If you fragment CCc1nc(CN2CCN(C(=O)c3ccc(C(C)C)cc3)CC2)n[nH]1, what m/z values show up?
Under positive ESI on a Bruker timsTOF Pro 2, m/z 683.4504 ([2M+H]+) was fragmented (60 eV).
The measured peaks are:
**High (above 30% of base peak)** 147.081 [C10H11O+], 245.168
**Mid (5-30%)** 190.121 [C12H16NO+], 342.228 [C19H28N5O+]
**Low (below 5%)** 119.086 [C9H11+], 194.140 [C9H16N5+]
